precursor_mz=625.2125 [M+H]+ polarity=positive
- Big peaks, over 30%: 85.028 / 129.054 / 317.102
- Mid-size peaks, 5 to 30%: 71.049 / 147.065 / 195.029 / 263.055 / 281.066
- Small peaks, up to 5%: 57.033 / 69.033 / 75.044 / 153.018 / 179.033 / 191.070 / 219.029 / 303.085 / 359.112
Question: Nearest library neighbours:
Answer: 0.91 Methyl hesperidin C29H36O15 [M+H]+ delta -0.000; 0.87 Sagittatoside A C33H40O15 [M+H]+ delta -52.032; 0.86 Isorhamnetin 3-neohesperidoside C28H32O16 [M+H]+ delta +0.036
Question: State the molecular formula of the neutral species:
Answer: C29H36O15
Question: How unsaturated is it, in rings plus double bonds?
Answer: 12
Question: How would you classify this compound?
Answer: Flavonoids / Flavonoid glycosides
Question: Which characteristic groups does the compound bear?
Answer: ketone; phenol; alcohol; methoxy; glycoside; benzene ring
Question: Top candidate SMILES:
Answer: COc1ccc(C=CC(=O)c2c(O)cc(OC3OC(COC4OC(C)C(O)C(O)C4O)C(O)C(O)C3O)cc2OC)cc1O
Question: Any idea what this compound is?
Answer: Hesperidin methylchalcone
Question: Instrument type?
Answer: Orbitrap ID-X
Question: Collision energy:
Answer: 20% (normalized)
